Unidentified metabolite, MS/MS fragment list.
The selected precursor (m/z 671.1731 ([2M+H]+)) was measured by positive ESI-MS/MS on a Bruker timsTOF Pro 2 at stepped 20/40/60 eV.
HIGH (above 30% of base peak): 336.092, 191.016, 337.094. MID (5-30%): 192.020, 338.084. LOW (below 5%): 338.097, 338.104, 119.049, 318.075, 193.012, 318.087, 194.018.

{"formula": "C16H17NO5S", "smiles": "COc1ccc2cc(C(=O)N3CCOCC3CC(=O)O)sc2c1", "name": "2-[4-(6-methoxy-1-benzothiophene-2-carbonyl)morpholin-3-yl]acetic acid"}
